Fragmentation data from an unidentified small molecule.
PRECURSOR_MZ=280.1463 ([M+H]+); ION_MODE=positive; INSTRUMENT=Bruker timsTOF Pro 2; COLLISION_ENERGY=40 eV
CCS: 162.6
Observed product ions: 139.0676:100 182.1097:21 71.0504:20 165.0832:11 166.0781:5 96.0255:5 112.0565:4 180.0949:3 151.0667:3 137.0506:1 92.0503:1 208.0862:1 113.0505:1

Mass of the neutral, [M+H]+ basis: 280.1463 - 1.0073 = 279.1390 Da
Formula: C14H18FN3O2, +2.6 ppm, RDBE 7 (one of 14 candidates at 10 ppm).
Peak-by-peak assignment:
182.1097 C9H13FN3+, loss of C5H6O2
180.0949 C9H11FN3+, loss of C5H8O2
166.0781 C8H9FN3+, loss of C6H10O2
165.0832 C9H10FN2+, loss of C5H9NO2
139.0676 C7H8FN2+, loss of C7H11NO2
96.0255 C5H3FN+, loss of C9H16N2O2
71.0504 C4H7O+, loss of C10H12FN3O
Cleaved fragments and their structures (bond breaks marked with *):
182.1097 *N1CCN(c2cccc(F)n2)CC1
180.0949 *N1CCN(c2cccc(F)n2)CC1
165.0832 *CCN(CC*)c1cccc(F)n1
96.0255 *c1cccc(F)n1
The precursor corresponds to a C14H18FN3O2 species with structure O=C(C1CCCO1)N1CCN(c2cccc(F)n2)CC1.
